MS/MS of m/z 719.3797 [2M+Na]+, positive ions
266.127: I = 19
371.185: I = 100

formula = C21H24N4O
fragments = 371.185 C21H24N4NaO+, 266.127 C14H17N3NaO+
smiles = c1(NC(=O)CCC2CCC2)nc2ccccc2n1CCc1ccccn1
instrument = Bruker timsTOF Pro 2
collision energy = 40 eV
ccs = 276.2
